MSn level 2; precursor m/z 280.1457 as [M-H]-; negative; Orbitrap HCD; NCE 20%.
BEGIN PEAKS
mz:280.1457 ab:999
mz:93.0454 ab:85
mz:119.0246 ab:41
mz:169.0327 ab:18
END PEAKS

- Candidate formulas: C9H21ClFN7 (-0.4 ppm), C17H19N3O (+0.6 ppm), C14H20FN3O2 (-3.5 ppm); 5 CHNOPSFCl formulas within 5 ppm
- Neutral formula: C17H19N3O
- Which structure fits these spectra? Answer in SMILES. O=C(Nc1ccncc1)N1CCC(Cc2ccccc2)C1
